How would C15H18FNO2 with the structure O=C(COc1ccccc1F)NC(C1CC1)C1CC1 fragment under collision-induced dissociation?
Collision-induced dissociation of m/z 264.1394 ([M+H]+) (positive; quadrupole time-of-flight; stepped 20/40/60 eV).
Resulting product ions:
67.0543	23
77.0387	35
95.0295	54
95.0858	100
97.0453	42
112.1124	36
125.0401	56
264.1396	56
Collision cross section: 159.2
